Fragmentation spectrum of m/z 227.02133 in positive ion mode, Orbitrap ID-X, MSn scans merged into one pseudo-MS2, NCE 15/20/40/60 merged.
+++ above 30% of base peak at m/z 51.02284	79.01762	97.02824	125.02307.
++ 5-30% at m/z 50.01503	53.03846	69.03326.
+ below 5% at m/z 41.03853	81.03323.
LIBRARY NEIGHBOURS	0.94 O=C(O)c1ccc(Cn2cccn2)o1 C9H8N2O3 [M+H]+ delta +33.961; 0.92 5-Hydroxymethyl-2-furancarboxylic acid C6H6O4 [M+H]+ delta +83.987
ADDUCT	[M+H]+
NEUTRAL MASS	226.0145
FORMULA	C9H7ClN2O3
FRAGMENTS	125.02307 C6H5O3+, 79.01762 C5H3O+, 51.02284 C4H3+
SMILES	O=C(O)c1ccc(Cn2cc(Cl)cn2)o1
